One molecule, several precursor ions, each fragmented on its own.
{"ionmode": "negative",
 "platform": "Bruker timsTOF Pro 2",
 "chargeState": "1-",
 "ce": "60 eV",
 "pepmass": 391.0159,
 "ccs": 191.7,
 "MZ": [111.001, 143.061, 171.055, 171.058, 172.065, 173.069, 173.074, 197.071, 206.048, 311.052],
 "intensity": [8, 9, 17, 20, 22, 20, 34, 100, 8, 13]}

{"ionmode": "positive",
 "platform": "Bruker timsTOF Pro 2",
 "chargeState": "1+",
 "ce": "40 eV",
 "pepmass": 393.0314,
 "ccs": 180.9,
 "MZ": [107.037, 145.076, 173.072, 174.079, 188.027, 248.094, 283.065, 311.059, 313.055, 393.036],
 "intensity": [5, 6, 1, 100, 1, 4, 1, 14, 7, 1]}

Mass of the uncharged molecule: 392.0232 from 391.0159 as [M-H]-; 392.0241 from 393.0314 as [M+H]+.
- Chemical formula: C17H13ClN2O5S
- Give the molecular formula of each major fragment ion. from the [M-H]- precursor, 311.052 C16H11N2O3S-; 173.074 C10H9N2O-; 172.065 C10H8N2O-; 143.061 C9H7N2-; 111.001 C6H4Cl-
- Connectivity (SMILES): O=C(O)c1ccc(S(=O)(=O)Nc2ccc3oc(C4CC4)nc3c2)cc1Cl
